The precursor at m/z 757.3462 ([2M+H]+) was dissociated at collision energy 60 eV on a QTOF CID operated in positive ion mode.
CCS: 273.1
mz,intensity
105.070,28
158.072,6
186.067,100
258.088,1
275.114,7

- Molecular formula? C21H22N4O3
- Major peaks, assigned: 275.114 C13H15N4O3+, 186.067 C10H8N3O+, 158.072 C9H8N3+, 105.070 C8H9+
- Propose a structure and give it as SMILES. c1ccccc1C(C)NC(=O)C(C)OC(=O)c1cccc(-c2n[nH]c(C)n2)c1
